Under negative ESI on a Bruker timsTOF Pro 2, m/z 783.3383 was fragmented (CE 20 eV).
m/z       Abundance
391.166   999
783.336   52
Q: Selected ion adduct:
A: [2M-H]-
Q: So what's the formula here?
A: C23H24N2O4
Q: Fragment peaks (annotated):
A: 391.166 C23H23N2O4-
